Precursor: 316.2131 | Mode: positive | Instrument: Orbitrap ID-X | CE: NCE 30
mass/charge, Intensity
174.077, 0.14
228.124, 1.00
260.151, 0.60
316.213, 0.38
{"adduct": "[M+H]+", "neutral_mass": "315.2059", "candidate_formulas": "C17H25N5O (-0.3 ppm), C9H27ClFN9 (-1.2 ppm), C17H33NS2 (+1.2 ppm), C12H25F4N5 (+3.9 ppm), C16H29NO5 (+4.0 ppm); 6 CHNOPSFCl formulas within 5 ppm", "formula": "C17H25N5O", "precursor_ion": "C17H26N5O+", "fragments": "260.151 C13H18N5O+, 228.124 C12H14N5+, 174.077 C8H8N5+", "groups": "methoxy, pyridine, piperidine", "smiles": "c1cccc(-c2nnc(N3CCC(OC)CC3)n2CC(C)C)n1"}
